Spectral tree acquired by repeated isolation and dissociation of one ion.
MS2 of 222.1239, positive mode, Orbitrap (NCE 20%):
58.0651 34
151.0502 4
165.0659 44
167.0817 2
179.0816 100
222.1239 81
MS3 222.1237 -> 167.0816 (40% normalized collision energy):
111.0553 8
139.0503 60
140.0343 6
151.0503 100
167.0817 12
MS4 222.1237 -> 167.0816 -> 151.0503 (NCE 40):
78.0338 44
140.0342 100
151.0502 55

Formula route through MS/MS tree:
C11H16N3O2+ -(C3H5N)-> C8H11N2O2+ -(CH4)-> C7H7N2O2+
Adduct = [M+H]+
Formula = C11H15N3O2
Smiles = C1CCN(c2ccc(C(=O)O)cn2)CCN1
